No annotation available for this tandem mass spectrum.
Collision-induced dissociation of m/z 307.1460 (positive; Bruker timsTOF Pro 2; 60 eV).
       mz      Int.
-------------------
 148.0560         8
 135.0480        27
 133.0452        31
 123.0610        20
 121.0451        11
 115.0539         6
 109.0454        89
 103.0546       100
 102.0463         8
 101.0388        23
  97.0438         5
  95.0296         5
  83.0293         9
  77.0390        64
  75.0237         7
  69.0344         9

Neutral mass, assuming [M+H]+: 307.1460 - 1.0073 = 306.1387 Da.
formula_candidates=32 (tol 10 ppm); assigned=C16H19FN2O3; error=+2.5 ppm; rdbe=8
My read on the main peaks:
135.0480 C8H6FN+, loss of C8H14NO3
133.0452 C9H6F+, loss of C7H14N2O3
123.0610 C8H8F+, loss of C8H12N2O3
121.0451 C8H6F+, loss of C8H14N2O3
109.0454 C7H6F+, loss of C9H14N2O3; fluorobenzyl
103.0546 C8H7+, loss of C8H13FN2O3
101.0388 C8H5+, loss of C8H15FN2O3
77.0390 C6H5+, loss of C10H15FN2O3; phenyl
69.0344 C4H5O+, loss of C12H15FN2O2
Fragment-to-structure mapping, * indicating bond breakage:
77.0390 *c1ccccc1*
69.0344 *C(=O)CC(*)C
Output: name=rac-(2R,4R)-N-[3-(2-fluorophenyl)oxetan-3-yl]-4-methyl-6-oxopiperidine-2-carboxamide; formula=C16H19FN2O3; smiles=CC1CC(=O)NC(C(=O)NC2(c3ccccc3F)COC2)C1
